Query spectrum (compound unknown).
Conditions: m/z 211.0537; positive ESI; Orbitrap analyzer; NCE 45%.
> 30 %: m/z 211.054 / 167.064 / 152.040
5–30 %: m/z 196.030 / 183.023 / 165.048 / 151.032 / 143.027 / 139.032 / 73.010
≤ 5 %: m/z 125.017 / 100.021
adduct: [M+H]+
fragments: 196.030 C8H8N2O2S+; 183.023 C7H7N2O2S+; 167.064 C8H11N2S+; 165.048 C8H9N2S+; 152.040 C7H8N2S+; 151.032 C7H7N2S+; 139.032 C6H7N2S+; 125.017 C5H5N2S+
formula: C9H10N2O2S
rdbe: 6
smiles: CCc1nc2sc(C)cn2c1C(=O)O
